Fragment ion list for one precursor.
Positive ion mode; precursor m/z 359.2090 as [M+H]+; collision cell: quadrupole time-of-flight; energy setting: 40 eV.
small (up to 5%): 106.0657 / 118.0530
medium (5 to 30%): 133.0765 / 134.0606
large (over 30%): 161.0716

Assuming [M+H]+, what neutral mass results? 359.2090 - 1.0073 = 358.2017 Da.
Taking C19H26N4O3 from the 43 candidates at 10 ppm (+3.4 ppm error, RDBE 9).
My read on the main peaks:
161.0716 C9H9N2O+, loss of C10H18N2O2
134.0606 C8H8NO+, loss of C11H19N3O2
133.0765 C8H9N2+, loss of C11H18N2O3
Likely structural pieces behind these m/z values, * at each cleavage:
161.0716 *C(=O)c1ccc(NC2CC2)nc1
133.0765 *c1ccc(NC2CC2)nc1
Spectrum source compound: NC(=O)C1CCC(C2CCN(C(=O)c3ccc(NC4CC4)nc3)CC2)O1, C19H26N4O3.
